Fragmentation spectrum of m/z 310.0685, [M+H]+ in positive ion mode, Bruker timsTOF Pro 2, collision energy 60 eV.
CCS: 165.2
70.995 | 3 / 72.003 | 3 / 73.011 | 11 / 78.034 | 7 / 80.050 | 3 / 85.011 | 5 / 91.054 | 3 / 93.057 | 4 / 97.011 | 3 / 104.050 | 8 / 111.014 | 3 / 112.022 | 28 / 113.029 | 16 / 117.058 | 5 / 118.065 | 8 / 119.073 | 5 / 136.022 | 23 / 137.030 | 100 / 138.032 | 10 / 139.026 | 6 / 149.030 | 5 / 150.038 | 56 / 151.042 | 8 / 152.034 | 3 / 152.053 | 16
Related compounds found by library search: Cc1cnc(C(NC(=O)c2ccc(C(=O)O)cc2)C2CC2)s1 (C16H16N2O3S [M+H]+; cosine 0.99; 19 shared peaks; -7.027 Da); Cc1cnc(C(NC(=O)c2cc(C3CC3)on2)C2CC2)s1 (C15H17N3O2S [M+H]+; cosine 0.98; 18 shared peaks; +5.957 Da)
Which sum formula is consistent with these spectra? C13H15N3O2S2
Annotate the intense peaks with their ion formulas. 152.053 C8H10NS+; 150.038 C8H8NS+; 137.030 C7H7NS+; 136.022 C7H6NS+; 112.022 C5H6NS+
Give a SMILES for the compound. O=S(=O)(NC(c1ncc(C)s1)C1CC1)c1cccnc1
